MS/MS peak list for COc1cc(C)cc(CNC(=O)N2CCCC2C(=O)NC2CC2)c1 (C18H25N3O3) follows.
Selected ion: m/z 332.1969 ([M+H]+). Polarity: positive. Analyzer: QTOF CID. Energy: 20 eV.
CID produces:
strong (>30%): 155.118
medium (5-30%): 70.066 181.098 247.145 275.140
weak (<5%): 135.081
